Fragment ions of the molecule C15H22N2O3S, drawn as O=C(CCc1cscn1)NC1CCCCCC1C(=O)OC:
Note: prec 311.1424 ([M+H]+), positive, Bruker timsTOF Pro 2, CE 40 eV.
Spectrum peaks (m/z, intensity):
67.0547: 3; 85.0109: 7; 95.0858: 29; 98.0062: 13; 112.0219: 85; 114.0176: 5; 123.0806: 11; 139.0328: 17; 140.0170: 100
